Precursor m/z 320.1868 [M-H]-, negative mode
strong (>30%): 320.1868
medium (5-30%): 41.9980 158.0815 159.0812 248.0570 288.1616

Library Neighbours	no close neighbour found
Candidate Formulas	C18H27NO4 (+0.2 ppm), C11H27N7O2S (-1.9 ppm), C12H28N5O3P (+3.4 ppm); 9 CHNOPSFCl formulas within 5 ppm
Formula	C18H27NO4
Fragments	159.0812 C11H11O-, 158.0815 C7H12NO3-, 41.9980 CNO-
Smiles	COCCC(C)(O)CNC(=O)C1(c2ccccc2)CCOCC1
Instrument	Orbitrap ID-X
Collision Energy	NCE 20
